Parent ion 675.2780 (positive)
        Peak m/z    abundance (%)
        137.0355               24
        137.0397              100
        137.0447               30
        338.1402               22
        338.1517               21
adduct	[2M+H]+
neutral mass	337.1339
formula	C18H16FN5O
smiles	Cc1cc(C(=O)N2CCn3c(nnc3-c3cccnc3)C2)ccc1F
instrument	Bruker timsTOF Pro 2
collision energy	60 eV
ccs	262.8
